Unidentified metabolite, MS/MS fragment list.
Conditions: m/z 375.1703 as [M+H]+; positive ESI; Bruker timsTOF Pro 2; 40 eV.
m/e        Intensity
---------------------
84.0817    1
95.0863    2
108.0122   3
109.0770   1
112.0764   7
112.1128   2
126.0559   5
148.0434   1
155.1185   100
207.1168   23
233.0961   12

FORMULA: C15H26N4O5S
GROUPS: imide; sulfonamide; urea; piperidine
SMILES: CS(=O)(=O)NCCC1CCCCN1C(=O)NCCN1C(=O)CCC1=O
